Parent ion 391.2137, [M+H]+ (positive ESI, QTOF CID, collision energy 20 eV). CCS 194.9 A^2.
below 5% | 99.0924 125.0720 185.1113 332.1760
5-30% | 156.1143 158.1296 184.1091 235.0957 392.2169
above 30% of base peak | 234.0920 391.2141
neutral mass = 390.2056
precursor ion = C23H27N4O2+
fragments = 234.0920 C16H12NO+, 184.1091 C8H14N3O2+, 158.1296 C7H16N3O+, 156.1143 C7H14N3O+
formula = C23H26N4O2
rdbe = 13
groups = amide, tertiary amine, benzene ring, indole, piperazine
smiles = CNC(=O)CN1CCN(C(=O)c2cc3ccccc3n2Cc2ccccc2)CC1
